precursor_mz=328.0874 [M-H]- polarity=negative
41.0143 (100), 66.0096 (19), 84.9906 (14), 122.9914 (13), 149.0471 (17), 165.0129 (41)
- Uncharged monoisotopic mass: 329.0946
- What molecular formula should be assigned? C15H15N5O2S
- Connectivity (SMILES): Cc1cc(OC2CN(C(=O)Cc3ccsc3)C2)n2ncnc2n1
- Identify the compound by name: 1-[3-({5-methyl-[1,2,4]triazolo[1,5-a]pyrimidin-7-yl}oxy)azetidin-1-yl]-2-(thiophen-3-yl)ethan-1-one
- Which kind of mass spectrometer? Orbitrap ID-X
- Energy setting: NCE 60
